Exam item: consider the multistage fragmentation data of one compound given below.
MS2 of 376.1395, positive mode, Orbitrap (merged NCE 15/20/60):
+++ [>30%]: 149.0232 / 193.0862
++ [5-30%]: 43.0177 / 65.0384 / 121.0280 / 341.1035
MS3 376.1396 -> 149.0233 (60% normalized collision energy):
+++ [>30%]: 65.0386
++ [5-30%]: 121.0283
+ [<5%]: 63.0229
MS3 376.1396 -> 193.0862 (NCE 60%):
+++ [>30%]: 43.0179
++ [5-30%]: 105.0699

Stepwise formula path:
C19H22NO7+ -(C11H17NO4)-> C8H5O3+
C19H22NO7+ -(C8H9NO4)-> C11H13O3+
Which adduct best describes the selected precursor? [M+NH4]+
Which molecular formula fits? C19H18O7
Candidate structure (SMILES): CC(=O)c1cc(C(O)C(C)O)ccc1OC(=O)c1ccc2c(c1)OCO2
Which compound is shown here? [2-acetyl-4-(1,2-dihydroxypropyl)phenyl] 1,3-benzodioxole-5-carboxylate
